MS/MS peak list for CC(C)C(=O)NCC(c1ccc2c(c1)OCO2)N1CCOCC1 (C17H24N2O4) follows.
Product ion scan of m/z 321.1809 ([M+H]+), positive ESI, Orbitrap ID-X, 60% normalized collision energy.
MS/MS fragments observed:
dominant: [106.0648 [C7H8N+],134.0598 [C8H8NO+],164.0705 [C9H10NO2+]]
intermediate: [41.0384 [C3H5+],43.0541 [C3H7+]]
minor: [71.0488 [C4H7O+]]
